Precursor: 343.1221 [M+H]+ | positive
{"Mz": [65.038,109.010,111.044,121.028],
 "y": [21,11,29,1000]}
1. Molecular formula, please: C17H18N4O2S
2. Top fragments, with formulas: 121.028 C7H5O2+
3. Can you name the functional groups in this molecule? amide; benzene ring; thiophene
4. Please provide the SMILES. c1cc(C(=O)NCc2cn(-c3ccsc3)nn2)ccc1OC(C)C
5. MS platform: Orbitrap ID-X
6. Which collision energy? NCE 60%
